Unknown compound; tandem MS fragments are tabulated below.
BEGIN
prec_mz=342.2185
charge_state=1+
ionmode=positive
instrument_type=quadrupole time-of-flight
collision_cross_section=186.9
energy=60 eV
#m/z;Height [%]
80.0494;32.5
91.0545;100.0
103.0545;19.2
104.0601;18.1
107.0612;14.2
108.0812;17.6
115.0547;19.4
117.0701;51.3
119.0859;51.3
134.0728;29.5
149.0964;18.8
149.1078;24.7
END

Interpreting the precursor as [M+H]+ gives M = 342.2185 - 1.0073, i.e. 341.2112 Da.
29 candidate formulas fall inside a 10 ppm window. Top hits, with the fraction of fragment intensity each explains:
C17H28FN3O3 -0.7 ppm, 91%
C20H27N3O2 +2.6 ppm, 95%
C13H24FN9O +7.1 ppm, 95%
Fragment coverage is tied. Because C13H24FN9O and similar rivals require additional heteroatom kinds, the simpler C20H27N3O2 is chosen (+2.6 ppm; RDBE 9).
Annotated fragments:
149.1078 C9H13N2+, loss of C11H15NO2
134.0728 C7H8N3+, loss of C13H20O2
119.0859 C9H11+, loss of C11H17N3O2
117.0701 C9H9+, loss of C11H19N3O2
115.0547 C9H7+, loss of C11H21N3O2
91.0545 C7H7+, loss of C13H21N3O2; benzyl/tropylium
80.0494 C5H6N+, loss of C15H22N2O2
Assigned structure CC(NC(=O)N(C)C(CC)c1ccncc1)c1cc(C)ccc1OC; molecular formula C20H27N3O2.
